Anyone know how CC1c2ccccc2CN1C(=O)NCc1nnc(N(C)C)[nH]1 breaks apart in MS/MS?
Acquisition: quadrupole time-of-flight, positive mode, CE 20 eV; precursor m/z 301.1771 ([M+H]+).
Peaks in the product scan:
strong (>30%): 134.0972 [C9H12N+] 168.0887 [C6H10N5O+]
medium (5-30%): 117.0707 [C9H9+] 125.0831 [C5H9N4+] 301.1786 [C15H21N6O+]
weak (<5%): 160.0766 [C10H10NO+]
